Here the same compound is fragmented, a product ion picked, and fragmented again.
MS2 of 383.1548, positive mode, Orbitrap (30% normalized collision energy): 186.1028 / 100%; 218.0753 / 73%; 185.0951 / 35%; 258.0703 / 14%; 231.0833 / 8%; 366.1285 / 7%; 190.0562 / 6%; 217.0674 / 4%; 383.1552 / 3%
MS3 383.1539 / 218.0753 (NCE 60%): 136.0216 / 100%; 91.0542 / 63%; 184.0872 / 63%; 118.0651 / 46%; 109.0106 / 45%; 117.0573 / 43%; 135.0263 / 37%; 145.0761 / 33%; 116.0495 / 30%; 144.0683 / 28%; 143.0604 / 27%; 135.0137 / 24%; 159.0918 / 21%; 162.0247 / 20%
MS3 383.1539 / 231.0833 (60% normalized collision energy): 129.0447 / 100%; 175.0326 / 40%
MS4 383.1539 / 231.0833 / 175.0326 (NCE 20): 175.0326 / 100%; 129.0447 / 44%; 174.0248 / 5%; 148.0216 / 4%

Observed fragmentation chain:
C20H23N4O2S+, minus C9H11NO2 gives C11H12N3S+
1. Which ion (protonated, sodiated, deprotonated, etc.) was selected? [M+H]+
2. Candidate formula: C20H22N4O2S
3. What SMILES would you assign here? C(Sc1nnc(COc2ccccc2C)n1-c1ccccc1CC)C(N)=O
4. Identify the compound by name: A2ti-1
